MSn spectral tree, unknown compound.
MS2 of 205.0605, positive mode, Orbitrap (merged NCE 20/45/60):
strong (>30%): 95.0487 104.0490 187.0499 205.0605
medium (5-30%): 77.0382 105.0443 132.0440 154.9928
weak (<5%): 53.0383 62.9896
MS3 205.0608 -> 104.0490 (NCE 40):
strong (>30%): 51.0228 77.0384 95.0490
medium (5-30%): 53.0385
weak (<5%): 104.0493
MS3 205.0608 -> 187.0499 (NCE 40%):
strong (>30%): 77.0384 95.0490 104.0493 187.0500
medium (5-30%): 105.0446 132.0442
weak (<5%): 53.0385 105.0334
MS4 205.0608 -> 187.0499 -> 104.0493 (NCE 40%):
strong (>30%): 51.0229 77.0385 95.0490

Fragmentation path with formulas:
C10H9N2O3+ -(H2O)-> C10H7N2O2+
adduct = [M+H]+
formula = C10H8N2O3
smiles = O=C(O)c1nn(-c2ccccc2)cc1O
name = 4-hydroxy-1-phenyl-1H-pyrazole-3-carboxylic acid
